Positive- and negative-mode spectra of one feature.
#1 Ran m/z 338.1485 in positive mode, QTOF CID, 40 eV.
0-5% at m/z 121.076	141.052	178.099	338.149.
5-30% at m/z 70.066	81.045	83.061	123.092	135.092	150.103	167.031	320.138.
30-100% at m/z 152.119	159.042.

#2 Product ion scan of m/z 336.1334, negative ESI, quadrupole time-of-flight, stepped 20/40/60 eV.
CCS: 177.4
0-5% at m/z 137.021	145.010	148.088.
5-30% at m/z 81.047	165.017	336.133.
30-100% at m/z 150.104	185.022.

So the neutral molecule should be 337.1412 from 338.1485 as [M+H]+, 337.1407 from 336.1334 as [M-H]-.
Formula	C17H18F3N3O
Fragments	from the [M+H]+ precursor, 320.138 C17H17F3N3+; 159.042 C8H6F3+; 150.103 C8H12N3+; 83.061 C4H7N2+; 70.066 C4H8N+
Smiles	O=C(Cc1ccc(C(F)(F)F)cc1)N1CCCC(c2ccn[nH]2)C1
